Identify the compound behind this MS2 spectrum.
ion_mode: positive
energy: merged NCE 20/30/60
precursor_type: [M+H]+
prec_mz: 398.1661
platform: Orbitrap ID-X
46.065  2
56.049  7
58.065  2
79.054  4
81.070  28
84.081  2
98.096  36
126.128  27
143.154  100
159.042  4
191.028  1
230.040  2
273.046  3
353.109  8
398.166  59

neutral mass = 397.1589
precursor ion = C17H22F6N3O+
fragments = 353.109 C15H15F6N2O+; 143.154 C8H19N2+; 126.128 C8H16N+; 98.096 C6H12N+; 81.070 C6H9+; 79.054 C6H7+; 56.049 C3H6N+
neutral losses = C2H7N (dimethylamine or ethylamine) to 353.109
formula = C17H21F6N3O
rdbe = 6
groups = tertiary amine, urea, benzene ring, trifluoromethyl
smiles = CN(C)C1CCCCC1NC(=O)Nc1cc(C(F)(F)F)cc(C(F)(F)F)c1
